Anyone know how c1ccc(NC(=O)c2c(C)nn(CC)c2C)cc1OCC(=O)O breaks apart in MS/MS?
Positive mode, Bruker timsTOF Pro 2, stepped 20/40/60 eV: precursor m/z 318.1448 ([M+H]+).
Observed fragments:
318.145  100% = C16H20N3O4+, 260.139  3% = C14H18N3O2+, 151.087  86% = C8H11N2O+, 148.040  2% = C8H6NO2+, 129.058  3%, 125.108  26% = C7H13N2+
124.100  2% = C7H12N2+, 123.056  65% = C6H7N2O+, 122.048  2% = C6H6N2O+, 97.076  18% = C5H9N2+
